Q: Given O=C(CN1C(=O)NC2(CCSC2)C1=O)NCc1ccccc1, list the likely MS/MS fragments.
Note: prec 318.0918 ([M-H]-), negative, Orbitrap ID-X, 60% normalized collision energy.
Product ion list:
(41.9982 100.0) <CNO->
(58.9960 4.7) <C2H3S->
(82.0297 4.4) <C4H4NO->
(85.0115 27.5) <C4H5S->
(99.9862 7.1) <C3H2NOS->
(111.0567 4.4) <C5H7N2O->
(122.0246 5.5) <C6H4NO2->
(123.0202 5.6) <C5H3N2O2->
(139.0513 12.6) <C6H7N2O2->
(161.0724 3.9) <C9H9N2O->
(163.0878 4.7) <C9H11N2O->
(171.0236 5.1) <C6H7N2O2S->
(189.0666 9.6) <C10H9N2O2->
